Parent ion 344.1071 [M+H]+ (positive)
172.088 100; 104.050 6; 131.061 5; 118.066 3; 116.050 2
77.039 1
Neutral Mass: 343.0991
Candidate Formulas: C9H19ClFN7O2S (+1.4 ppm), C17H17N3O3S (+2.2 ppm), C9H22ClN7OS2 (-5.1 ppm); 78 CHNOPSFCl formulas within 10 ppm
Formula: C17H17N3O3S
Smiles: c1ccc(-c2nnc(CS(=O)(=O)c3ccc(OC)cc3)n2C)cc1
Instrument: Bruker timsTOF Pro 2
Collision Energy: 60 eV
Ccs: 181.8
